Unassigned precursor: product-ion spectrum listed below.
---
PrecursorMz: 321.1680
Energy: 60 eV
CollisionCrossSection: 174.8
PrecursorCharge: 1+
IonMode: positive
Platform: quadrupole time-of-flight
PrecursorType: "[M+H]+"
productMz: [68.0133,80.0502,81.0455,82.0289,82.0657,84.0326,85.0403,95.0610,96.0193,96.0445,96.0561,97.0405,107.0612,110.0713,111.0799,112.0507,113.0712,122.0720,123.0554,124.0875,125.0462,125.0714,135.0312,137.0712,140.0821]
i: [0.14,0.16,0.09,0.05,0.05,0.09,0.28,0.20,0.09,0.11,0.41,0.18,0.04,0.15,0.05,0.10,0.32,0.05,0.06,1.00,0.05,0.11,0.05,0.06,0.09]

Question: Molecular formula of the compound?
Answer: C14H20N6O3
Question: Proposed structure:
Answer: n1cc(C(=O)NC2COCC2Oc2cnn(CC)c2)n(CC)n1
